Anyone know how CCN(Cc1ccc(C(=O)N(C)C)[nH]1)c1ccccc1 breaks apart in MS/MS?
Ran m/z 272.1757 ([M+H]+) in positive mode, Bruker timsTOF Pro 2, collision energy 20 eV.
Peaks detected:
72.0449 7
106.0299 8
106.0675 3
123.0914 5
134.0967 42
151.0866 100
171.0540 3
227.1188 77
272.1739 8
CCS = 228.1
